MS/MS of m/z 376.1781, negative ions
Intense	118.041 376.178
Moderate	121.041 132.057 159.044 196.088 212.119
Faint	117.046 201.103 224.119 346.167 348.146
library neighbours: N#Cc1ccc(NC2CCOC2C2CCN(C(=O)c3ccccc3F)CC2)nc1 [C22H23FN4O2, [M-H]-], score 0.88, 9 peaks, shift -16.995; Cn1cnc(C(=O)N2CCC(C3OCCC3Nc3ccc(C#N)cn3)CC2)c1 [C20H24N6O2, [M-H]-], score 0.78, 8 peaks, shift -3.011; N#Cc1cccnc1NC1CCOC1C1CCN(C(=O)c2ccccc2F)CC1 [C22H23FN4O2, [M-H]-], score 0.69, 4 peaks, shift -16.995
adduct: [M-H]-
candidate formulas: C21H23N5O2 (+0.5 ppm), C13H24F5N5O2 (+1.0 ppm), C19H28N3O3P (-3.8 ppm), C15H31ClF3N3S (-6.8 ppm), C13H30ClF2N5OS (+6.9 ppm); 59 CHNOPSFCl formulas within 10 ppm
formula: C21H23N5O2
fragments: 212.119 C13H14N3-; 196.088 C12H10N3-; 132.057 C7H6N3-; 121.041 C6H5N2O-; 118.041 C6H4N3-
groups: amide; nitrile; pyridine; piperidine
smiles: N#Cc1cccnc1NC1CCOC1C1CCN(C(=O)c2ccncc2)CC1
name: rac-2-{[(2R,3S)-2-[1-(pyridine-4-carbonyl)piperidin-4-yl]oxolan-3-yl]amino}pyridine-3-carbonitrile
instrument: Bruker timsTOF Pro 2
collision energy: 40 eV
ccs: 194.4
